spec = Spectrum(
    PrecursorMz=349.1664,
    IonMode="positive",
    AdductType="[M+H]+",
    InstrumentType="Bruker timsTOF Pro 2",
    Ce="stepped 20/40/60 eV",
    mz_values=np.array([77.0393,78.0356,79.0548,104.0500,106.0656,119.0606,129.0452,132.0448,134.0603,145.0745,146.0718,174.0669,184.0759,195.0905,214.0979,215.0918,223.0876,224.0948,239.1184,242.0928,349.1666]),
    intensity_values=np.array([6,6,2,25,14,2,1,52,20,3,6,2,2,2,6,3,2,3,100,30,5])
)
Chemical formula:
C20H20N4O2
Structural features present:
amide; aniline nitrogen; benzene ring
Elucidated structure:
c1cccc(N(C)C(=O)c2cccc(NCc3noc(C4CC4)n3)c2)c1
